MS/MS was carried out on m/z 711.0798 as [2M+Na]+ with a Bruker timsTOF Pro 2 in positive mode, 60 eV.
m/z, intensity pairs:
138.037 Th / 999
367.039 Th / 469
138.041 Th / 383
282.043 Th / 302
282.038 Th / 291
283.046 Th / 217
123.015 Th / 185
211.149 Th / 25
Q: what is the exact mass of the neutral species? 344.0465. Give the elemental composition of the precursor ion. C28H28F4N4NaO4S4+. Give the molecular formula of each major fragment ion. 138.037 C7H8NS+. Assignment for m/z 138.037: C7H8NS+. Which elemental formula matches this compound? C14H14F2N2O2S2. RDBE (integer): 8. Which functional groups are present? sulfonamide; benzene ring; thiazole; aryl fluoride. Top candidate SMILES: O=S(=O)(Cc1c(F)cccc1F)NC(c1nccs1)C1CC1. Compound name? N-[cyclopropyl(1,3-thiazol-2-yl)methyl]-1-(2,6-difluorophenyl)methanesulfonamide.
